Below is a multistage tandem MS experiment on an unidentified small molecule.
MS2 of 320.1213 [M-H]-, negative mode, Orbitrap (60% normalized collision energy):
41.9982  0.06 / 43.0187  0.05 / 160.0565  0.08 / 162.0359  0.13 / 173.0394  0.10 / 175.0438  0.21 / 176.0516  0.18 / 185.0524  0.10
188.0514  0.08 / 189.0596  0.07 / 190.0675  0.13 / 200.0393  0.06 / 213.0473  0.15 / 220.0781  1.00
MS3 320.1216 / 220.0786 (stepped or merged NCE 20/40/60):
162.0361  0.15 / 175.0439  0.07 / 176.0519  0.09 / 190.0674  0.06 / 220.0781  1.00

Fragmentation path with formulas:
C16H16F2N3O2-, minus C4H5FN2 gives C12H11FNO2-
Q: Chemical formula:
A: C16H17F2N3O2
Q: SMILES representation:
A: Cn1cc(NC(=O)C2(c3ccc(F)cc3F)CCOCC2)cn1
Q: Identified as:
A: 4-(2,4-difluorophenyl)-N-(1-methyl-1H-pyrazol-4-yl)oxane-4-carboxamide
